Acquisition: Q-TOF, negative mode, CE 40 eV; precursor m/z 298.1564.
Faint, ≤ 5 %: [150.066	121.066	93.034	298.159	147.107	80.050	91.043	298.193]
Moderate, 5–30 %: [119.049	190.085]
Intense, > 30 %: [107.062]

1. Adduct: [M-H]-
2. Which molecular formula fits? C17H21N3O2
3. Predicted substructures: amide, phenol, primary amine, benzene ring, pyridine
4. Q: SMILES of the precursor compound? CC(CCc1ccc(O)cc1)NC(=O)c1ccnc(CN)c1
